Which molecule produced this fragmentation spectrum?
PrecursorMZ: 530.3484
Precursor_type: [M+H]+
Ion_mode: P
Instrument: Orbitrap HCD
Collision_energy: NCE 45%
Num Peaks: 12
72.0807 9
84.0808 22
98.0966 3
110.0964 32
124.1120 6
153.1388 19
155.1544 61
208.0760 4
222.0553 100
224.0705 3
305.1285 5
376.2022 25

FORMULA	C32H43N5O2
SMILES	c1(Nc2cc(C(=O)N3CCC(N4CCCC4)CC3)ccc2C(=O)N2CCC(N3CCCC3)CC2)ccccc1
